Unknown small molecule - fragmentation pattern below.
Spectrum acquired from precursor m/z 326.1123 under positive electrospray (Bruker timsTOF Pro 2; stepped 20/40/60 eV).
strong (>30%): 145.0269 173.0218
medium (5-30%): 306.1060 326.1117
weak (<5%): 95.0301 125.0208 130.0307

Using [M+H]+, the arithmetic 326.1123 - 1.0073 gives 325.1050 Da for M.
formula_candidates=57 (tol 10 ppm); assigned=C15H14F3N3O2; error=+3.7 ppm; rdbe=9
With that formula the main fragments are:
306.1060 C15H14F2N3O2+, loss of hydrogen fluoride (FH)
173.0218 C8H4F3O+, loss of C7H11N3O
145.0269 C7H4F3+, loss of C8H11N3O2
Identity: 3-methyl-5-{1-[2-(trifluoromethyl)benzoyl]pyrrolidin-3-yl}-1,2,4-oxadiazole, C15H14F3N3O2, structure C1C(c2nc(C)no2)CCN1C(=O)c1ccccc1C(F)(F)F.
